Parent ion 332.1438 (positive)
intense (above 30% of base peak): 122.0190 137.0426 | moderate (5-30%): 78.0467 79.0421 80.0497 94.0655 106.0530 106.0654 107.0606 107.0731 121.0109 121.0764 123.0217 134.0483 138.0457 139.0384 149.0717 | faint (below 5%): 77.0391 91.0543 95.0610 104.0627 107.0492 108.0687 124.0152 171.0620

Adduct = [M+H]+
Neutral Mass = 331.1354
Formula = C17H21N3O2S
Diagnostic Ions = 77.0391 = phenyl
Smiles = CSc1ccc(CNC(=O)CCc2c(C)nc(=O)[nH]c2C)cc1
Instrument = Bruker timsTOF Pro 2
Collision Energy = 60 eV
Ccs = 168.3
